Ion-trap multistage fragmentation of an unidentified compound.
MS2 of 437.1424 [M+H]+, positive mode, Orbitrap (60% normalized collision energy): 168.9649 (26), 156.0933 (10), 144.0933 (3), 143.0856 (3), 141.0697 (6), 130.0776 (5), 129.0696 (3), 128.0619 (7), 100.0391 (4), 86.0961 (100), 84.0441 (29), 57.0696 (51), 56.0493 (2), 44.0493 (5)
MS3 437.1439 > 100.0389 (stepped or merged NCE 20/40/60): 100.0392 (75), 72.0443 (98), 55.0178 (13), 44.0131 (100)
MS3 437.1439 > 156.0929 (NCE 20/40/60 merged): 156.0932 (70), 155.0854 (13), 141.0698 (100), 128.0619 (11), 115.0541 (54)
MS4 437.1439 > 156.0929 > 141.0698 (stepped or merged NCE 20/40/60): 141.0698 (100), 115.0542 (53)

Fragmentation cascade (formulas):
C21H30BrN2O3+ -(C17H24BrNO)-> C4H6NO2+
C21H30BrN2O3+ -(C9H18BrN2O3)-> C12H12+ -(CH3)-> C11H9+
formula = C21H29BrN2O3
smiles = CC(C)CN1CC(C(=O)NCC2(c3ccc(Br)cc3)CCOCC2)CC1=O
